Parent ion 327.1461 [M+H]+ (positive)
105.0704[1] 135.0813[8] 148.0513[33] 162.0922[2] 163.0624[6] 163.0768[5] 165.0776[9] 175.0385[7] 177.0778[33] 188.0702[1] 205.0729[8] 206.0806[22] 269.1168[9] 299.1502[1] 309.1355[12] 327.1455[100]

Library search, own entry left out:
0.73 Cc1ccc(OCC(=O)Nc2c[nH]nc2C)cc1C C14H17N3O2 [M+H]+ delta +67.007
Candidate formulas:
C9H20ClFN8O2 (+2.0 ppm), C17H18N4O3 (+2.9 ppm), C14H22ClF3N2O (+4.7 ppm), C22H18N2O (-9.5 ppm); 44 CHNOPSFCl formulas within 10 ppm
Elemental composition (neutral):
C17H18N4O3
Q: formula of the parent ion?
C17H19N4O3+
Common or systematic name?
2-(2,6-dimethylphenoxy)-N-{[3-(furan-2-yl)-1H-1,2,4-triazol-5-yl]methyl}acetamide
Structure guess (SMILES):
Cc1cccc(C)c1OCC(=O)NCc1nc(-c2ccco2)n[nH]1
MS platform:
Bruker timsTOF Pro 2
Energy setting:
20 eV
Collision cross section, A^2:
183.7
